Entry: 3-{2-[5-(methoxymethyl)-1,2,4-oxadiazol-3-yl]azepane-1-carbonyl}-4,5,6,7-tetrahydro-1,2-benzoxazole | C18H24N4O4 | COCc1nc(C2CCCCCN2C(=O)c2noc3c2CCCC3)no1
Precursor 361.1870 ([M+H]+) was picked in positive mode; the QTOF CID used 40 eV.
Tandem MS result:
79.0552 6 C6H7+
94.0662 5 C6H8N+
96.0814 100 C6H10N+
98.0973 10 C6H12N+
122.0607 10 C7H8NO+
124.0763 9 C7H10NO+
136.0766 5 C8H10NO+
150.0558 12 C8H8NO2+
153.1023 4 C8H13N2O+
177.1400 4 C11H17N2+
178.1046 5
191.1187 3 C11H15N2O+
205.1348 13 C12H17N2O+
219.1503 53 C13H19N2O+
230.1191 4 C14H16NO2+
247.1454 42 C14H19N2O2+
